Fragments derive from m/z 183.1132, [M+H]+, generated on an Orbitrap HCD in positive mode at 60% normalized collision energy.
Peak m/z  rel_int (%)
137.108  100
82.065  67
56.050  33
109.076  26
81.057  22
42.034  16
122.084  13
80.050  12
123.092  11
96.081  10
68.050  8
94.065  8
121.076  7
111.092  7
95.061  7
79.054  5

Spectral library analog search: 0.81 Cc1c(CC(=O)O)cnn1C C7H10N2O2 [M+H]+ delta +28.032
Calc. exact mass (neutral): 182.1055
Neutral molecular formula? C9H14N2O2
Total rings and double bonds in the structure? 4
Give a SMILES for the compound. Cc1nn(C)c(C)c1C(C)C(=O)O
Putative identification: 2-(trimethyl-1H-pyrazol-4-yl)propanoic acid
